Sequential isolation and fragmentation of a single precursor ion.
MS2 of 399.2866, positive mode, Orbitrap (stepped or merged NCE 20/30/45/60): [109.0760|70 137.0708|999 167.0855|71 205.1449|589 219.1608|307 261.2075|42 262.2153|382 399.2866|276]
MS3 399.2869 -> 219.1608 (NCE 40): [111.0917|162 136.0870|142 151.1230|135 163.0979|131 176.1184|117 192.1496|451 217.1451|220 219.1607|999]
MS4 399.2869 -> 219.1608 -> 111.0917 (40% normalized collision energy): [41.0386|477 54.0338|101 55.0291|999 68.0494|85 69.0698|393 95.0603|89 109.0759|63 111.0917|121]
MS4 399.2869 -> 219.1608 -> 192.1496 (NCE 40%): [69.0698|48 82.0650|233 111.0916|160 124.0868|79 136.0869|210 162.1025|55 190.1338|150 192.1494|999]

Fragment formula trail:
C22H35N6O+ -(C10H16N2O)-> C12H19N4+ -(C6H8N2)-> C6H11N2+
C22H35N6O+ -(C10H16N2O)-> C12H19N4+ -(CHN)-> C11H18N3+
What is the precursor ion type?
[M+H]+
What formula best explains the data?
C22H34N6O
Canonical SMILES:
CCc1nn(C)cc1C(=O)N(Cc1cc(C)nc(N2CCCCC2)n1)CC(C)C
